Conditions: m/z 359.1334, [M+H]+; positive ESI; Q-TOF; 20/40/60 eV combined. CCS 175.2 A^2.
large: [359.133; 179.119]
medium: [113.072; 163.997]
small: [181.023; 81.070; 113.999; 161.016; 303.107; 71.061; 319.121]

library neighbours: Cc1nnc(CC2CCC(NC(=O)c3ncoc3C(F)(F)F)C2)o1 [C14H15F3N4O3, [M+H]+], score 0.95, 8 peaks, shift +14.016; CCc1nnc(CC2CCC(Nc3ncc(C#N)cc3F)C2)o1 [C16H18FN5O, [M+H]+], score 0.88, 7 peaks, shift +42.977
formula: C15H17F3N4O3
smiles: CCc1nnc(CC2CCC(NC(=O)c3ncoc3C(F)(F)F)C2)o1
